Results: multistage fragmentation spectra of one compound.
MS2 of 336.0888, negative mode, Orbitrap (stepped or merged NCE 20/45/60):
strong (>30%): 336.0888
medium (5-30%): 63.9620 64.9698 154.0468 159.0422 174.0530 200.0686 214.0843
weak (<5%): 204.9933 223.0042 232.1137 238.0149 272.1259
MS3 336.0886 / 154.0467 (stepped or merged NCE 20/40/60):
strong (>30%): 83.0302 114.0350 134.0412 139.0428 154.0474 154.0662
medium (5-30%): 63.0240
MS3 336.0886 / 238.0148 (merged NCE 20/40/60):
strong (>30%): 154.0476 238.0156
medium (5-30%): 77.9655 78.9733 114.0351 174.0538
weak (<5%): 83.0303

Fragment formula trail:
C14H17F3NO3S-, minus C3H11FO2 gives C11H6F2NOS-
1. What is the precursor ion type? [M-H]-
2. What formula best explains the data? C14H18F3NO3S
3. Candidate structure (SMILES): Cc1cc(C(F)(F)F)ccc1S(=O)(=O)NC1CCCOCC1
